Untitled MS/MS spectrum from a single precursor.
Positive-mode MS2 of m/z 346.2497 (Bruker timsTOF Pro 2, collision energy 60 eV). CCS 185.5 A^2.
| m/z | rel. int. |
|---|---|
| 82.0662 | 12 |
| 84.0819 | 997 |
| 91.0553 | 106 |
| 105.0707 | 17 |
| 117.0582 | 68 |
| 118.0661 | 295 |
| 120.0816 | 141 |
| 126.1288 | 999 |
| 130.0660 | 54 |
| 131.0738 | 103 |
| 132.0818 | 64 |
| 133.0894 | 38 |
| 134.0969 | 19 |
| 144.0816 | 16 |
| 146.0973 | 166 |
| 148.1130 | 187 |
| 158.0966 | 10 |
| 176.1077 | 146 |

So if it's [M+H]+, the molecule itself is 346.2497 - 1.0073 = 345.2424 Da.
Accurate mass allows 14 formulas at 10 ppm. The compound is C20H31N3O2 (+2.3 ppm, 7 rings plus double bonds).
Assigned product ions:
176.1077 C11H14NO+, loss of C9H18N2O
148.1130 C10H14N+, loss of C10H18N2O2
146.0973 C10H12N+, loss of C10H20N2O2
126.1288 C8H16N+, loss of C12H16N2O2
120.0816 C8H10N+, loss of C12H22N2O2
118.0661 C8H8N+, loss of C12H24N2O2
84.0819 C5H10N+, loss of C15H22N2O2; tetrahydropyridinium (piperidine type)
Cleavage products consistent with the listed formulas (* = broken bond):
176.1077 *Cc1ccccc1N1CCOCC1
126.1288 *C1CCCCN1C(C)C
This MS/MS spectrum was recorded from CC(C)N1CCCCC1C(=O)NCc1ccccc1N1CCOCC1, which has the formula C20H31N3O2.
A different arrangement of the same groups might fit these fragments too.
